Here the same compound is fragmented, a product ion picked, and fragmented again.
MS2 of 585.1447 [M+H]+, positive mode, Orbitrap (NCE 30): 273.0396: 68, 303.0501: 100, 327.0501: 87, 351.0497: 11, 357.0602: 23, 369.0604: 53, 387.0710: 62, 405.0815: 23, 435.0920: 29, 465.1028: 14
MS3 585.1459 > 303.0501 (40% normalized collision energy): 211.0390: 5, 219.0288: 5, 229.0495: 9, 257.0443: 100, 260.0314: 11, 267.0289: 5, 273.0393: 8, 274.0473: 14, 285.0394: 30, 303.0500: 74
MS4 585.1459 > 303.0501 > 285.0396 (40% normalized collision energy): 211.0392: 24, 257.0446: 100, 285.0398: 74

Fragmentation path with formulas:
C25H29O16+ -(C10H18O9)-> C15H11O7+ -(H2O)-> C15H9O6+
Best-fit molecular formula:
C25H28O16
What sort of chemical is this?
Benzopyrans
So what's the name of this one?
Neomangiferin
Molecular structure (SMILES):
O=c1c2cc(OC3OC(CO)C(O)C(O)C3O)c(O)cc2oc2cc(O)c(C3OC(CO)C(O)C(O)C3O)c(O)c12
